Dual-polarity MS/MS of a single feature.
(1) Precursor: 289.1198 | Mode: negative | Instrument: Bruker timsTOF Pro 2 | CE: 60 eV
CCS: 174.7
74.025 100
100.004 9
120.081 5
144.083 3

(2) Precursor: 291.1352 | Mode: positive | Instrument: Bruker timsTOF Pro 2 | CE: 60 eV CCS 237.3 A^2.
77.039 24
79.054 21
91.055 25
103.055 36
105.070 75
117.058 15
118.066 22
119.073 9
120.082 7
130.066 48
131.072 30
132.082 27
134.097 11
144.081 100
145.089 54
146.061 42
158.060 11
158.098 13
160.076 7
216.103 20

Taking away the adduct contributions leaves 290.1271 from 289.1198 as [M-H]-; 290.1279 from 291.1352 as [M+H]+.
1. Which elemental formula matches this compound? C15H18N2O4
2. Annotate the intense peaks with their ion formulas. from the [M-H]- precursor, 144.083 C10H10N-, 120.081 C8H10N-, 100.004 C3H2NO3-, 74.025 C2H4NO2-
3. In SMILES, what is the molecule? Cc1cc(C)cc(N2CCC(C(=O)NCC(=O)O)C2=O)c1
